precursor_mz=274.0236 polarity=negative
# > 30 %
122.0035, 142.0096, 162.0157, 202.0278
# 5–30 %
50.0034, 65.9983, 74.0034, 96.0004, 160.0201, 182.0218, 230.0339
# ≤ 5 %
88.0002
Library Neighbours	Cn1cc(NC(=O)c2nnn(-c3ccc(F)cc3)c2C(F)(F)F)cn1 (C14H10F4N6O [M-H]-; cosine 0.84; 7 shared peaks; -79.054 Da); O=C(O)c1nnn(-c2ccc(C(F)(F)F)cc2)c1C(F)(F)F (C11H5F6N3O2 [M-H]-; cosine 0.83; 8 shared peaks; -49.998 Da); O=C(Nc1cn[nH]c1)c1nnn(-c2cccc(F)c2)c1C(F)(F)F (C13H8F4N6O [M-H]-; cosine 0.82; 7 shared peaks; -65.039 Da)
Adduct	[M-H]-
Candidate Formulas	C8H2FN9O2 (-2.4 ppm), C10H5F4N3O2 (-3.3 ppm), C11H9N5S2 (+3.4 ppm); 20 CHNOPSFCl formulas within 5 ppm
Formula	C10H5F4N3O2
Smiles	O=C(O)c1nnn(-c2cccc(F)c2)c1C(F)(F)F
Instrument	Orbitrap ID-X, MSn scans merged into one pseudo-MS2
Collision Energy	merged NCE 15/20/40/60
